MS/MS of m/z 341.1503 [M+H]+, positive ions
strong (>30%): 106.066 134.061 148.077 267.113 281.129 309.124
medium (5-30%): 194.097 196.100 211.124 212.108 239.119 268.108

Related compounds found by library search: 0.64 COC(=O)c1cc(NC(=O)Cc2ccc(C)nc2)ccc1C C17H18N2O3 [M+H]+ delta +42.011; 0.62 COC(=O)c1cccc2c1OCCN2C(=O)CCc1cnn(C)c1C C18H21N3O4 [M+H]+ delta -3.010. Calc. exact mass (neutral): 340.1423. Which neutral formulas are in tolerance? C19H20N2O4 (+2.1 ppm), C17H22F2N2OS (+2.7 ppm), C14H21ClN6O2 (+4.6 ppm), C14H26F2N2OS2 (-7.2 ppm); 61 CHNOPSFCl formulas within 10 ppm. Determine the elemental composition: C19H20N2O4. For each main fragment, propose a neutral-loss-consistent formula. 309.124 C18H17N2O3+, 281.129 C17H17N2O2+, 267.113 C16H15N2O2+, 148.077 C9H10NO+, 106.066 C7H8N+. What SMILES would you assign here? COC(=O)c1ccc(C)c(NC(=O)Cc2ccc(NC(C)=O)cc2)c1. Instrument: Bruker timsTOF Pro 2. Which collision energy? 40 eV. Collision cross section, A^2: 176.6.
